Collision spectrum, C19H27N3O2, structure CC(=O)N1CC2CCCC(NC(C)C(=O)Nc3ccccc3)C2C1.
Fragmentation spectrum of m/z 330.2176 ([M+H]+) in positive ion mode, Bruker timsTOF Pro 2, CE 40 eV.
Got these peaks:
95.0859 / 20 "C7H11+"
105.0699 / 18 "C8H9+"
122.0967 / 100 "C8H12N+"
124.1125 / 94 "C8H14N+"
150.1282 / 56 "C10H16N+"
164.1080 / 9 "C10H14NO+"
166.1230 / 25 "C10H16NO+"
209.1652 / 62 "C12H21N2O+"
